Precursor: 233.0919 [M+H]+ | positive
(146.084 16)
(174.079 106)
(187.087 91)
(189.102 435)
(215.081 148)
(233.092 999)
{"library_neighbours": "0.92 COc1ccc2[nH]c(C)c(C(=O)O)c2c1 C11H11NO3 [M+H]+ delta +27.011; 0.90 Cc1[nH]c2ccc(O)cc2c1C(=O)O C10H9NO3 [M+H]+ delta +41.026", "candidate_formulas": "C12H12N2O3 (-0.7 ppm), C9H16ClF3O (+1.9 ppm), C8H16F3O2P (+2.7 ppm), C7H13ClN6O (+3.0 ppm); 8 CHNOPSFCl formulas within 5 ppm", "formula": "C12H12N2O3", "groups": "carboxylic acid; methoxy; benzene ring; pyrazole", "smiles": "COc1ccc(-n2nc(C(=O)O)cc2C)cc1", "name": "1-(4-methoxyphenyl)-5-methyl-1H-pyrazole-3-carboxylic acid", "instrument": "Orbitrap ID-X", "collision_energy": "20% (normalized)"}
